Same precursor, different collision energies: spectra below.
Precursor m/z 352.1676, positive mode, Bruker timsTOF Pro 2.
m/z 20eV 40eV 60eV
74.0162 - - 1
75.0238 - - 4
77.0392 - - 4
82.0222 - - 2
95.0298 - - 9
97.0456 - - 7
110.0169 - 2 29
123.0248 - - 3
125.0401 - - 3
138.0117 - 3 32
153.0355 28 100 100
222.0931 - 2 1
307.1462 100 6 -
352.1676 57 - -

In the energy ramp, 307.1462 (C16H20FN2O3+) starts as the base peak and 153.0355 (C8H6FO2+) ends as it.
Ionized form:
[M+H]+
Molecular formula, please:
C17H22FN3O4
Annotation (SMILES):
COc1cccc(F)c1C(=O)N1CCN(C2(C(N)=O)CCOC2)CC1
